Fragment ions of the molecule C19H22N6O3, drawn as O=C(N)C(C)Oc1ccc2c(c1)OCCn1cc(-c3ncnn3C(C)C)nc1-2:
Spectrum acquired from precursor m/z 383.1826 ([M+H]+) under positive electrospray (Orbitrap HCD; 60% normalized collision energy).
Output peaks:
172.0873 23
200.0935 165 C10H10N5+
212.0937 138
213.1015 69 C13H13N2O+
215.0822 77
228.0885 35
241.0964 31 C14H13N2O2+
242.0935 146 C13H12N3O2+
269.0917 111
270.0995 999 C13H12N5O2+
